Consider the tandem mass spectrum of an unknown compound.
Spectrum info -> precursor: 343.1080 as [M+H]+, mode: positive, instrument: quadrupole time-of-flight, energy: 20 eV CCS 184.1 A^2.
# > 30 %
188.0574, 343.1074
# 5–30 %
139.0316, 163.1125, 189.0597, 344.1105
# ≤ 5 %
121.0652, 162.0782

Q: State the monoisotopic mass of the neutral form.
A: 342.0996
Q: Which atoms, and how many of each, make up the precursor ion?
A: C16H16ClN6O+
Q: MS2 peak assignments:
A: 188.0574 C8H6N5O+; 162.0782 C7H8N5+; 139.0316 C8H8Cl+
Q: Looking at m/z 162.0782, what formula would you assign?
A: C7H8N5+
Q: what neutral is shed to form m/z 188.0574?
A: C8H10ClN
Q: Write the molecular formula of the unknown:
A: C16H15ClN6O
Q: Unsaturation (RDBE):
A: 12
Q: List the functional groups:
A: urea; benzene ring; pyrazole; pyrimidine; aryl chloride
Q: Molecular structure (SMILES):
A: C(=O)(NCc1cc(Cl)ccc1C)Nc1cnn(-c2ncccn2)c1
